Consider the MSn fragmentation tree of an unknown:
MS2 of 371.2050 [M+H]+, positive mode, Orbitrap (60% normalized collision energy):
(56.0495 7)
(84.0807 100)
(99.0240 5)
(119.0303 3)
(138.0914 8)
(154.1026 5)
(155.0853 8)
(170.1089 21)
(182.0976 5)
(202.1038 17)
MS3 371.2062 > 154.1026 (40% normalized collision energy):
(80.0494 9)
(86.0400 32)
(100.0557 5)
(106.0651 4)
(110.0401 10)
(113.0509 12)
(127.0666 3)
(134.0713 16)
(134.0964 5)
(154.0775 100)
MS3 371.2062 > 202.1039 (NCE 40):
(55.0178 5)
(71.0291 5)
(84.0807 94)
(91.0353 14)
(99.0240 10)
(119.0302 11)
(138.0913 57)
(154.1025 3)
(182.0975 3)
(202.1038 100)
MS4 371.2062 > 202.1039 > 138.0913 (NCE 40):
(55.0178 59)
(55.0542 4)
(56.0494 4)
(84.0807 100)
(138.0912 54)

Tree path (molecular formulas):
C18H26F3N4O+ -(C9H13F2N3O)-> C9H13FN+
C18H26F3N4O+ -(C8H12FN3)-> C10H14F2NO+ -(C2H2F2)-> C8H12NO+
Question: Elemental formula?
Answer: C18H25F3N4O
Question: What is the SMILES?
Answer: CC(C)c1ncnc(N(C)C2CCCN(C(=O)C3CC(F)(F)C3)C2)c1F
